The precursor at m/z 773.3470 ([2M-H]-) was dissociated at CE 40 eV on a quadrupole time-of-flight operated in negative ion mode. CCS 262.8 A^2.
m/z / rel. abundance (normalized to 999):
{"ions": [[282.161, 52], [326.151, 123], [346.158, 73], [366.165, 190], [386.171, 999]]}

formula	C18H24F3N3O3
fragments	346.158 C18H21FN3O3-; 326.151 C18H20N3O3-; 282.161 C17H20N3O-
smiles	Cc1nn(CC(F)(F)F)c(C)c1C(C)C(=O)NC1CC2CC(C(=O)O)CC21
